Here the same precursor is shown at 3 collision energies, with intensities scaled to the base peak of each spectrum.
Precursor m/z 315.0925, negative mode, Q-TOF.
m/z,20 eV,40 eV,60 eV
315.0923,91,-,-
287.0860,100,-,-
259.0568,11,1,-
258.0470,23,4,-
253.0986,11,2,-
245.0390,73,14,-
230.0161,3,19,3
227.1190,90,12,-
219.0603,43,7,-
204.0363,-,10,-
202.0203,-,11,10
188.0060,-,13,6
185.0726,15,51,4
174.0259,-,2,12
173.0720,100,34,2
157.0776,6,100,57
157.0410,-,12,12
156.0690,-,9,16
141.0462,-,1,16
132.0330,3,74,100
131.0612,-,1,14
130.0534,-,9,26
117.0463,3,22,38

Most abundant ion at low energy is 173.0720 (C10H9N2O-); at high energy it is 132.0330 (C7H4N2O-).
So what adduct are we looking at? [M-H]-. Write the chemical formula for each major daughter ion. 287.0860 C15H15N2O2S-, 258.0470 C13H10N2O2S-, 202.0203 C10H6N2OS-, 188.0060 C9H4N2OS-, 185.0726 C11H9N2O-, 173.0720 C10H9N2O-, 157.0776 C10H9N2-, 157.0410 C9H5N2O-. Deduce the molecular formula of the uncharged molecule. C15H16N4O2S. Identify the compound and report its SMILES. n1nc(CC)c(C(=O)N2CC(C)C(=O)Nc3ccccc32)s1.
